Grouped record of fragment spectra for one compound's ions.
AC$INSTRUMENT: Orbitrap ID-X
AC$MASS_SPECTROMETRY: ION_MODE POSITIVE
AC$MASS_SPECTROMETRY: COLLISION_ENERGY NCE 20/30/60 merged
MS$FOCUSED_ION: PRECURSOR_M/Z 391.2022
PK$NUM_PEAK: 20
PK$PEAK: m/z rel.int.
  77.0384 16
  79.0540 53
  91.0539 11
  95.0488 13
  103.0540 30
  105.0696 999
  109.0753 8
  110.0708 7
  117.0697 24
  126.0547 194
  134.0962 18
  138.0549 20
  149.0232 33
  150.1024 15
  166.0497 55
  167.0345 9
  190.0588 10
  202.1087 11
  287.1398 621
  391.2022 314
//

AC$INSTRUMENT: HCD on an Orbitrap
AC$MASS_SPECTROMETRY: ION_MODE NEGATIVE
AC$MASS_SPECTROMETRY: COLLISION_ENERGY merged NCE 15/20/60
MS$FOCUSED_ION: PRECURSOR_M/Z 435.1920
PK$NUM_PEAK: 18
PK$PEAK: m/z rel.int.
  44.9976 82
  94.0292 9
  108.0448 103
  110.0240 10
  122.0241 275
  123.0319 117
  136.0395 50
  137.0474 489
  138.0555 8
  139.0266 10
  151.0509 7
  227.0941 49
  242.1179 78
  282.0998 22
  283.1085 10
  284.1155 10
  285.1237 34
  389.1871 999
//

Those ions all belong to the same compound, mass 390.1949 from 391.2022 as [M+H]+; 390.1938 from 435.1920 as [M+HCOO]-.
Chemical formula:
C24H26N2O3
Identify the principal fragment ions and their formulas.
from the [M+H]+ precursor, 287.1398 C16H19N2O3+; 166.0497 C8H8NO3+; 126.0547 C6H8NO2+; 105.0696 C8H9+; 79.0540 C6H7+
2D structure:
Cc1ccc(COc2cn(CC(=O)NCCc3ccccc3)c(C)cc2=O)cc1
